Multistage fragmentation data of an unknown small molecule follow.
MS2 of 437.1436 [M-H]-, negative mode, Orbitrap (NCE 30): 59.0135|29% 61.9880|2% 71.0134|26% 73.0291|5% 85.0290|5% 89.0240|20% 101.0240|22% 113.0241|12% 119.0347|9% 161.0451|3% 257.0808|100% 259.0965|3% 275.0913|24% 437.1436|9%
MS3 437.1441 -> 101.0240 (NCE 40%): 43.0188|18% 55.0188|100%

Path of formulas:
C21H25O10- -(C17H20O7)-> C4H5O3-
- Based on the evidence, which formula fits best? C21H26O10
- Name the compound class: 1-benzopyrans
- Canonical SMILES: Cc1cc(=O)c2c(O)c3c(cc2o1)OC(C(C)(C)OC1OC(CO)C(O)C(O)C1O)C3
- State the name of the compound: Monnieriside g
- Name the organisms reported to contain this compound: Cnidium monnieri
